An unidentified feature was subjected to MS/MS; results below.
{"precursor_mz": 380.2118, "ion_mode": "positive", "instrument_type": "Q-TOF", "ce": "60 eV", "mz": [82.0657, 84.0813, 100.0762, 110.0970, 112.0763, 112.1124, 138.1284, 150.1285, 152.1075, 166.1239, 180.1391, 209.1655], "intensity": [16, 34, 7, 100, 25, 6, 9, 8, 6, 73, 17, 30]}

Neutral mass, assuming [M+H]+: 380.2118 - 1.0073 = 379.2045 Da.
Accurate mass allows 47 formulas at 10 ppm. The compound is C18H29N5O2S (+0.9 ppm, 7 rings plus double bonds).
Identify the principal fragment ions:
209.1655 C12H21N2O+, loss of C6H9N3OS
180.1391 C11H18NO+, loss of C7H12N4OS
166.1239 C10H16NO+, loss of C8H14N4OS
150.1285 C10H16N+, loss of C8H14N4O2S
138.1284 C9H16N+, loss of C9H14N4O2S
112.0763 C6H10NO+, loss of C12H20N4OS
110.0970 C7H12N+, loss of C11H18N4O2S
84.0813 C5H10N+, loss of C13H20N4O2S; tetrahydropyridinium (piperidine type)
82.0657 C5H8N+, loss of C13H22N4O2S
Fragment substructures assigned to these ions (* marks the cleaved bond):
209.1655 *CN1CCC(CN2CCCCC2=O)CC1
180.1391 *CCC(CC*)CN1CCCCC1=O
112.0763 *CN1CCCCC1=O
110.0970 *CC1CCN(C*)CC1
These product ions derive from CC(C)c1nnc(NC(=O)CN2CCC(CN3CCCCC3=O)CC2)s1, molecular formula C18H29N5O2S.
